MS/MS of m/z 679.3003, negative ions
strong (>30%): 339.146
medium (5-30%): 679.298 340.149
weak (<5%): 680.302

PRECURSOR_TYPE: [2M-H]-. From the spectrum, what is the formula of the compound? C18H20N4O3. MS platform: Bruker timsTOF Pro 2. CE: 20 eV. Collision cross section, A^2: 262.9.
